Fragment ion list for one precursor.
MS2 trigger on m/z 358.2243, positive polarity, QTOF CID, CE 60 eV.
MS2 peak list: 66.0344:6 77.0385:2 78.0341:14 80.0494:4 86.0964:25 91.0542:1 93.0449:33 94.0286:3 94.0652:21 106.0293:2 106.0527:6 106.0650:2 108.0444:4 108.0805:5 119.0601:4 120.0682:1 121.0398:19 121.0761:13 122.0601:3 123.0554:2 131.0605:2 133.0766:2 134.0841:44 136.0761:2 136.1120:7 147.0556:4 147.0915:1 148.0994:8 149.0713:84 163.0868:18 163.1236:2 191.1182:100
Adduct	[M+H]+
Formula	C19H27N5O2
Rdbe	9
Smiles	N1(C(=O)c2ccc(N(CC)CCC)nc2)CC(OC)CC1c1ncc[nH]1
